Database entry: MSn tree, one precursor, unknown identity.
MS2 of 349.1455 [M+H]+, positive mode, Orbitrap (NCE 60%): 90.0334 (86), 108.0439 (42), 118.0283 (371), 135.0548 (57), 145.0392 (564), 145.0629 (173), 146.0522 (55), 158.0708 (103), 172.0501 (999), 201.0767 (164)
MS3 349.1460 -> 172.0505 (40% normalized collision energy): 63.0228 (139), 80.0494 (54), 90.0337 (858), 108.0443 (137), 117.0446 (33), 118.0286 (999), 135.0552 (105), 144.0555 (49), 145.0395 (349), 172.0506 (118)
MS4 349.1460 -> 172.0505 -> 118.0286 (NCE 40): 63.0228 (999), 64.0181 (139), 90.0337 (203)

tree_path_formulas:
C20H18FN4O+ -(C11H12FN)-> C9H6N3O+ -(C2H2N2)-> C7H4NO+
1. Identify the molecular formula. C20H17FN4O
2. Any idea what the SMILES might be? O=C(c1ccc(-n2cncn2)cc1)N1CC=C(c2ccc(F)cc2)CC1
